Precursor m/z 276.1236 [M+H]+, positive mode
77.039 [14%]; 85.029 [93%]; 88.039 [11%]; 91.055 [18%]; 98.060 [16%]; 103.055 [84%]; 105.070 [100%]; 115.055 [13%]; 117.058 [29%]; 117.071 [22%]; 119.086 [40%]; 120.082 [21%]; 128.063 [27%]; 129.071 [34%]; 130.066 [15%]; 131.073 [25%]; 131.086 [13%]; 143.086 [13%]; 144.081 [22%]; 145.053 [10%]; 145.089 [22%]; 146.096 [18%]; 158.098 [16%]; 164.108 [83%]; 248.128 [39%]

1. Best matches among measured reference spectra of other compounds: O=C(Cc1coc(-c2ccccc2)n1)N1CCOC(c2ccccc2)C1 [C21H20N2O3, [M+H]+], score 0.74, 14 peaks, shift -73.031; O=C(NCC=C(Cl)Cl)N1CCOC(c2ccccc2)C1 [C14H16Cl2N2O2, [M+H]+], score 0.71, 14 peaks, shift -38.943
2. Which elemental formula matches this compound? C15H17NO4
3. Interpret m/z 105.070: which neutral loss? C7H9NO4
4. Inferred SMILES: O=C(O)CC1CN(C(=O)C2Cc3ccccc32)CCO1
5. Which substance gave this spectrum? 2-(4-{bicyclo[4.2.0]octa-1,3,5-triene-7-carbonyl}morpholin-2-yl)acetic acid
6. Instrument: Bruker timsTOF Pro 2
7. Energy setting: 40 eV
8. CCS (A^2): 161.9
